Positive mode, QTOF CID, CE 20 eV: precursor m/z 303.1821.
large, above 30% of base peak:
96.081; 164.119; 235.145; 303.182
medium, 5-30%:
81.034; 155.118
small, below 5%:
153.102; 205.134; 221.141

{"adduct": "[M+H]+", "formula": "C16H22N4O2", "precursor_ion": "C16H23N4O2+", "rdbe": "8", "smiles": "CN(Cc1ccco1)C(=O)CN1CCCC1Cn1cccn1"}
